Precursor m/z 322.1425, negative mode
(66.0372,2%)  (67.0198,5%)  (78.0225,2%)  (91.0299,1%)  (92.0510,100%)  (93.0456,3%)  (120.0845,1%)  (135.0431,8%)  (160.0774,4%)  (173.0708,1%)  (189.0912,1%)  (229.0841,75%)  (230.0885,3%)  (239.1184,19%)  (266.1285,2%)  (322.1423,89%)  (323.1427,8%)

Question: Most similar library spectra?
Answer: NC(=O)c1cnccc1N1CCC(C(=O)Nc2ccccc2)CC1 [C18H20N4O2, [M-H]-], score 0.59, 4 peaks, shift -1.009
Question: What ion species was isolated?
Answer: [M-H]-
Question: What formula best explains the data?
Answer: C16H17N7O
Question: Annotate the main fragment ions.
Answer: 229.0841 C10H9N6O-, 160.0774 C10H10NO-, 135.0431 C4H3N6-, 92.0510 C6H6N-, 67.0198 C4H3O-
Question: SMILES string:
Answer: O=C(Nc1ccccc1)C1CCCN(c2ccc3nnnn3n2)C1
Question: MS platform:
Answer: Bruker timsTOF Pro 2
Question: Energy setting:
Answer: stepped 20/40/60 eV
Question: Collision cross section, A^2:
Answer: 181.9
